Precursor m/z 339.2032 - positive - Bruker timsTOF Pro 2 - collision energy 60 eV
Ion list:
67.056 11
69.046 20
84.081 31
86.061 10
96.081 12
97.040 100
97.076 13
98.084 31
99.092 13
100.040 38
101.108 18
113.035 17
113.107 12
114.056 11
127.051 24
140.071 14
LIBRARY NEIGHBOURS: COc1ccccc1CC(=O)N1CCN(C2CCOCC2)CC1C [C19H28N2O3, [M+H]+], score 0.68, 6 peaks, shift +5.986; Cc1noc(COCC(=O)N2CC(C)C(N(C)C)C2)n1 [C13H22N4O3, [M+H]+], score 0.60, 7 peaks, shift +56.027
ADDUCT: [M+H]+
CANDIDATE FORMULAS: C16H26N4O4 (+1.5 ppm), C19H25F3N2 (-3.1 ppm), C15H31ClN2O4 (-3.9 ppm), C16H27ClN6 (-7.8 ppm), C16H31FO4S (+9.5 ppm); 27 CHNOPSFCl formulas within 10 ppm
FORMULA: C16H26N4O4
GROUPS: amide; tertiary amine; piperazine
SMILES: C1COCCC1N1CCN(C(=O)COCc2nc(C)no2)C(C)C1
